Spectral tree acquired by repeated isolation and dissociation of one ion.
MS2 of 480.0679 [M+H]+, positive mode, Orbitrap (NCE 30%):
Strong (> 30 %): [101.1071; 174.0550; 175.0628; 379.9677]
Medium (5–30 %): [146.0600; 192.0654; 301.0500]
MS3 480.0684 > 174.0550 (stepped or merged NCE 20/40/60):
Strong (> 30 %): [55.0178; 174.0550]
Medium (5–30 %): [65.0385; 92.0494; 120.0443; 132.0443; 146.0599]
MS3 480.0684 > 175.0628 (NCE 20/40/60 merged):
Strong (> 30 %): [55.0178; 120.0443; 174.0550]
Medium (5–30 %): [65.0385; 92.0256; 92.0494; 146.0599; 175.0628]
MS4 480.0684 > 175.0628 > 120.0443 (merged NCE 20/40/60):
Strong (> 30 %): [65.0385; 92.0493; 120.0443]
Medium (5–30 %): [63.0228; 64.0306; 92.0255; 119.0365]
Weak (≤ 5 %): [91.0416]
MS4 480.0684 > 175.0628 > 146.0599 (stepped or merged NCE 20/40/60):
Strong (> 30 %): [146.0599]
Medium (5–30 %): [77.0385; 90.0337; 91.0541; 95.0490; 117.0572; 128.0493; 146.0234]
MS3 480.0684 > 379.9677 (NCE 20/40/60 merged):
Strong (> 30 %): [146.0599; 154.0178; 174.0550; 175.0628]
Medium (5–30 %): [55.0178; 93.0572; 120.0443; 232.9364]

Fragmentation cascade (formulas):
C21H24BrClN3O3+ -(C11H16BrClN2O)-> C10H8NO2+
C21H24BrClN3O3+ -(C5H12N2)-> C16H12BrClNO3+
Formula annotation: C21H23BrClN3O3
Best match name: 2-(2-bromo-4-chlorophenoxy)-N-{2-[(4-methyl-1-piperazinyl)carbonyl]phenyl}propanamide
What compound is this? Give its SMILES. C1CN(C)CCN1C(=O)c1ccccc1NC(=O)C(C)Oc1ccc(Cl)cc1Br
